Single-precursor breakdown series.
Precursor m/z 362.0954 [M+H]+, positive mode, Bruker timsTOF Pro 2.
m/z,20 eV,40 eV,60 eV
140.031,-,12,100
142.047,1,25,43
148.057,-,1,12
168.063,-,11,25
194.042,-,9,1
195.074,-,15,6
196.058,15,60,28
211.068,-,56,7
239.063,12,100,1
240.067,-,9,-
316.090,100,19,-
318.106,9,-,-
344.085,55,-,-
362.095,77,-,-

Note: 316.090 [C16H12F2N3O2+] is the top peak at low CE, replaced by 140.031 [C7H4F2N+] once the energy is high.
1. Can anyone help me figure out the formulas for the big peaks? 344.085 C17H12F2N3O3+, 316.090 C16H12F2N3O2+, 239.063 C11H9F2N2O2+, 211.068 C10H9F2N2O+, 196.058 C10H8F2NO+, 195.074 C10H9F2N2+, 168.063 C9H8F2N+, 142.047 C7H6F2N+
2. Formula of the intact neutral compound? C17H13F2N3O4
3. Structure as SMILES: O=C(NC1CCN(c2c(F)cccc2F)C1=O)c1ccc(C(=O)O)nc1
